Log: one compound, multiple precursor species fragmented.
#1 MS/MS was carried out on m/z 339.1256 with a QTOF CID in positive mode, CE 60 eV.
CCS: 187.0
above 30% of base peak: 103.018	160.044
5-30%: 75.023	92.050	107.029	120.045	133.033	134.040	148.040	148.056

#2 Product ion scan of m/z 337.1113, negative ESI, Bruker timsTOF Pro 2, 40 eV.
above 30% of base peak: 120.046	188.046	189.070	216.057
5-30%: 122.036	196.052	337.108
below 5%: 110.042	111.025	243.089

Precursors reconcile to 338.1183 from 339.1256 as [M+H]+, 338.1186 from 337.1113 as [M-H]-.
Question: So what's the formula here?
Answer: C18H15FN4O2
Question: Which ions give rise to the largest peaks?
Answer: from the [M-H]- precursor, 243.089 C12H11N4O2-; 196.052 C11H6N3O-; 122.036 C5H4N3O-; 120.046 C7H6NO-
Question: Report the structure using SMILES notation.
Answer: Cc1cc(NC(=O)c2ccc(C(N)=O)cc2)nn1-c1cccc(F)c1
